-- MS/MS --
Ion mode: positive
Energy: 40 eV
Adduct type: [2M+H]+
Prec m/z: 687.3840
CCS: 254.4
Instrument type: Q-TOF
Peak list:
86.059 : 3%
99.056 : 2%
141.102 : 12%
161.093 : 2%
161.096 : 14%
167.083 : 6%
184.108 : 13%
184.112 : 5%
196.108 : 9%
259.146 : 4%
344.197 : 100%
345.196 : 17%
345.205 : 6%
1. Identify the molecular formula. C19H25N3O3
2. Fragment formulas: 344.197 C19H26N3O3+; 184.108 C8H14N3O2+; 161.096 C11H13O+
3. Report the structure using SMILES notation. COc1cccc(C2CC2CNC(=O)N2CC(N3CCCC3=O)C2)c1
